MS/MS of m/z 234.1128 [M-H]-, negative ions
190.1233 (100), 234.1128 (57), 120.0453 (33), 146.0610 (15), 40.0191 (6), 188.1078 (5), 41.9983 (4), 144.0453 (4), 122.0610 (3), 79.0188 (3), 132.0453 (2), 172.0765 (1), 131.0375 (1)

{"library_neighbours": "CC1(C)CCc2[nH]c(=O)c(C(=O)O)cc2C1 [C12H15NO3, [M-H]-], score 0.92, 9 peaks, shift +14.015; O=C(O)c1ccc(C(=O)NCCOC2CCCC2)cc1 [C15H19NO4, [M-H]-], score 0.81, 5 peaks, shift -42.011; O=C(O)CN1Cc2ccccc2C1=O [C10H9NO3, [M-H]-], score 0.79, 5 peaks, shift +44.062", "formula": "C13H17NO3", "precursor_ion": "C13H16NO3-", "neutral_losses": "CO2 (carbon dioxide) to 190.1233; CH2O2 (formic acid (or H2O + CO)) to 188.1078", "smiles": "CC(C)C1CCc2[nH]c(=O)c(C(=O)O)cc2C1", "instrument": "Orbitrap ID-X, MSn scans merged into one pseudo-MS2", "collision_energy": "merged NCE 20/40/45/60"}
